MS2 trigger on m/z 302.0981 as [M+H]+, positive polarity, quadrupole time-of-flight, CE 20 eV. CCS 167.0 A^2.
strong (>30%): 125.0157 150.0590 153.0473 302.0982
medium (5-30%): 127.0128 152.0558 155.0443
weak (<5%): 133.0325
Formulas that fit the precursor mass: C14H20ClNO2S (+1.6 ppm), C12H11N7O3 (-5.0 ppm), C10H20ClNO7 (-6.7 ppm); 47 CHNOPSFCl formulas within 10 ppm
Which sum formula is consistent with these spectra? C14H20ClNO2S
What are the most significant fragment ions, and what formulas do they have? 153.0473 C9H10Cl+; 150.0590 C5H12NO2S+; 133.0325 C5H9O2S+; 125.0157 C7H6Cl+
Key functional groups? sulfone; secondary amine; benzene ring; aryl chloride
Give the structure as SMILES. CC(Cc1ccc(Cl)cc1)NCC1CCCS1(=O)=O
